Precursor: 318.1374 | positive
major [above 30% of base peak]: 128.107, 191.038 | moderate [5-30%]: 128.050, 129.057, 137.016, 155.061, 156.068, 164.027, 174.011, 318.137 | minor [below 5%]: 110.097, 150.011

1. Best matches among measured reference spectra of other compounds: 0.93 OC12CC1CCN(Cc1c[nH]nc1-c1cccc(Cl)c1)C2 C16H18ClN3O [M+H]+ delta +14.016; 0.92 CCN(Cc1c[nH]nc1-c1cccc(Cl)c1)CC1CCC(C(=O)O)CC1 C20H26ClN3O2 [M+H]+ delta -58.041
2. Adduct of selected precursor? [M+H]+
3. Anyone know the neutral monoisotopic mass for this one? 317.1295
4. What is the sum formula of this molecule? C17H20ClN3O
5. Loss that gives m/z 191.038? C7H13NO
6. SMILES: Clc1cccc(-c2n[nH]cc2CN2CC(C3CCOC3)C2)c1
7. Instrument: Bruker timsTOF Pro 2
8. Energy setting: 20/40/60 eV combined
9. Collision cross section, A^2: 176.2
